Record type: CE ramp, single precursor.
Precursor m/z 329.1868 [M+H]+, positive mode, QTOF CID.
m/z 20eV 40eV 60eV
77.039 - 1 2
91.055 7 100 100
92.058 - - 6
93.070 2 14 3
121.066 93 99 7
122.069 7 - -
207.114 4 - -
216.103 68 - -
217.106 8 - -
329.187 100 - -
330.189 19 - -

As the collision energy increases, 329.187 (C19H25N2O3+) gives way to 91.055 (C7H7+) as the dominant ion.
What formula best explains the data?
C19H24N2O3
What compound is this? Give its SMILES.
C(Oc1cccnc1)C1CC(OC)CN1Cc1ccccc1OC
